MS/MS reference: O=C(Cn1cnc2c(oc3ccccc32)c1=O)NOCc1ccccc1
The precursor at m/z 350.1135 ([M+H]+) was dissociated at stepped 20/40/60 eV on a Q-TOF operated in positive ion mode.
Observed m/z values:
Mass  I  Annotation
132.0449  0.120  C8H6NO+
145.0526  0.203  C9H7NO+
160.0397  0.483
171.0558  0.603  C10H7N2O+
172.0398  0.093
187.0508  0.310  C10H7N2O2+
198.0665  0.094  C11H8N3O+
199.0506  0.133  C11H7N2O2+
200.0584  0.887  C11H8N2O2+
227.0455  0.531  C12H7N2O3+
259.0593  0.672  C12H9N3O4+
350.1142  1.000  C19H16N3O4+
Collision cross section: 183.6
